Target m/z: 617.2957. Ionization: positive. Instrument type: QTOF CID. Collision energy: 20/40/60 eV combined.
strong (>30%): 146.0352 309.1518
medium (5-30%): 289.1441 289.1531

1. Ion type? [2M+H]+
2. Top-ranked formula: C15H18F2N4O
3. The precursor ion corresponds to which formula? C30H37F4N8O2+
4. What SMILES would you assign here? CC(NC(=O)c1cnn2cccnc12)C1CCC(F)(F)CC1
